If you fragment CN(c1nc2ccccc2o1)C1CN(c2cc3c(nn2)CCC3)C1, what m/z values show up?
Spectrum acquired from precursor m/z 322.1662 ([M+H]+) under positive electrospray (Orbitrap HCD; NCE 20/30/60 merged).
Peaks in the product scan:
<322.1660, 537>, <291.1239, 23>, <279.1246, 20>, <187.0865, 77>, <174.1025, 1000>, <173.0946, 31>, <147.0914, 21>, <146.0709, 68>, <133.0755, 21>, <119.0600, 23>.
